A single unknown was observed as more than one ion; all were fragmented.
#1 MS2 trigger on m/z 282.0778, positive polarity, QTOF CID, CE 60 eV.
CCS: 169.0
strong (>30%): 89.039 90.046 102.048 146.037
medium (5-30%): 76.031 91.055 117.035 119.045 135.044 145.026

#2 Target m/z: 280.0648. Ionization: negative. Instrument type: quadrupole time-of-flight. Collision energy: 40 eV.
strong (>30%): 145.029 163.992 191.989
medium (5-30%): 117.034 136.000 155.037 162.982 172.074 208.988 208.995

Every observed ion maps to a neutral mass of 281.0705 from 282.0778 as [M+H]+, 281.0721 from 280.0648 as [M-H]-.
1. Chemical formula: C13H15NO4S
2. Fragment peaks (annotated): from the [M-H]- precursor, 208.988 C9H5O4S-; 163.992 C8H4O2S-; 145.029 C9H5O2-; 117.034 C8H5O-
3. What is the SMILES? CC(C)CNS(=O)(=O)c1ccc2oc(=O)ccc2c1
